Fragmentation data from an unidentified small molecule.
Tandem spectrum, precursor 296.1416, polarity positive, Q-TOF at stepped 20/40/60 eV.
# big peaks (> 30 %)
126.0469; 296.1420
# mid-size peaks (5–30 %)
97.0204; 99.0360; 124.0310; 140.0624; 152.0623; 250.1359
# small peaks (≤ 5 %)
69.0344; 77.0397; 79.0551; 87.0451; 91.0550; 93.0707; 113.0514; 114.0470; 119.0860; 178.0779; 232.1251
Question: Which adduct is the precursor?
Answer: [M+H]+
Question: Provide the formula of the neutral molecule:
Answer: C14H18FN3O3
Question: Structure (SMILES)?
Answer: C1(C2CCC(C(=O)O)O2)CCN(c2ncc(F)cn2)CC1
Question: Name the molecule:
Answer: (2R,5S)-5-[1-(5-fluoropyrimidin-2-yl)piperidin-4-yl]oxolane-2-carboxylic acid
